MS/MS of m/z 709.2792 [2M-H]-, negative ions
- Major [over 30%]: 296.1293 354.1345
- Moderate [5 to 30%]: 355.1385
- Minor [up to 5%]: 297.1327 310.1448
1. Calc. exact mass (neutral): 355.1420
2. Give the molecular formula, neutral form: C20H21NO5
3. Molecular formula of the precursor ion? C40H41N2O10-
4. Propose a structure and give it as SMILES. O=C(O)COc1cccc(CNC(=O)CC2CCOc3ccccc32)c1
5. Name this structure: 2-(3-{[2-(3,4-dihydro-2H-1-benzopyran-4-yl)acetamido]methyl}phenoxy)acetic acid
6. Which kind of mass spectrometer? Bruker timsTOF Pro 2
7. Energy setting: 40 eV
8. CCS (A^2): 258.4
